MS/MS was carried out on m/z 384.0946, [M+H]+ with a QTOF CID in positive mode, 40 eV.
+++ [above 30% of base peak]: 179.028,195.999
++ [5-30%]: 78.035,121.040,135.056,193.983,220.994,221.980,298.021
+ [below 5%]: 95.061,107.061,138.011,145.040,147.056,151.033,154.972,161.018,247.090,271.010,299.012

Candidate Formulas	C20H12F3N3O2 (-2.2 ppm), C12H20Cl2FN7S (+2.9 ppm), C17H21NO5S2 (+3.2 ppm), C20H18ClN3OS (+3.7 ppm); 156 CHNOPSFCl formulas within 10 ppm
Formula	C20H18ClN3OS
Smiles	O=C(c1cnc(-c2ccccc2Cl)s1)N(c1ccccn1)C1CCCC1
Name	2-(2-chlorophenyl)-N-cyclopentyl-N-(pyridin-2-yl)-1,3-thiazole-5-carboxamide
